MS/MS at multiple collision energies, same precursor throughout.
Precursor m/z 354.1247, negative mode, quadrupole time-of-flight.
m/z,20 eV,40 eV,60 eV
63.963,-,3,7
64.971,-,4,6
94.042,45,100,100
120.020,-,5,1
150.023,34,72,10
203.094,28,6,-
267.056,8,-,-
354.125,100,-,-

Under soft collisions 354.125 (C14H20N5O4S-) leads; under hard collisions 94.042 (C4H4N3-) leads.
Adduct: [M-H]-
Fragments: 203.094 C10H11N4O-; 150.023 C4H8NO3S-; 94.042 C4H4N3-
Formula: C14H21N5O4S
Smiles: O=S(=O)(C1CCCN(C(=O)Nc2ccnnc2)C1)N1CCOCC1
Name: 3-(morpholine-4-sulfonyl)-N-(pyridazin-4-yl)piperidine-1-carboxamide
